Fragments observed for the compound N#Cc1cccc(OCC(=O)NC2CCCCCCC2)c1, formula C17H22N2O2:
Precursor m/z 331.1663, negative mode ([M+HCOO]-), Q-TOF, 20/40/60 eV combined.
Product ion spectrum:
strong (>30%): 118.0304 285.1606
medium (5-30%): 227.1555
weak (<5%): 117.0473
CCS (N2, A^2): 183.4
